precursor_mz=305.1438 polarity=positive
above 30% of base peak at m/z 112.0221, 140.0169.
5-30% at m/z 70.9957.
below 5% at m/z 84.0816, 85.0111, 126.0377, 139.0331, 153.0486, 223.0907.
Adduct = [M+H]+
Candidate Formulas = C10H23F2N2O4P (+0.6 ppm), C15H20N4OS (+2.4 ppm), C9H22F2N4O3S (-5.1 ppm), C17H18F2N2O (-7.2 ppm); 32 CHNOPSFCl formulas within 10 ppm
Formula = C15H20N4OS
Smiles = Cc1cnn(CC2CCCN2C(=O)c2sc(C)nc2C)c1
Instrument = Bruker timsTOF Pro 2
Collision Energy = 60 eV
Ccs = 172.0
